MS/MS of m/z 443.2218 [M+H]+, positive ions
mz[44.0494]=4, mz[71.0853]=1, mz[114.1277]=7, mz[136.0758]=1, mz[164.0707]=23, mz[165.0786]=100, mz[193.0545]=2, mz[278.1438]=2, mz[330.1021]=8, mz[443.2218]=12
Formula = C22H30N6O2S
Smiles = CN(C)c1cc2c(cc1Sc1nc3c(N)nccc3n1CCNCC(C)(C)C)OCO2
Instrument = Orbitrap ID-X
Collision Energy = merged NCE 20/45/60
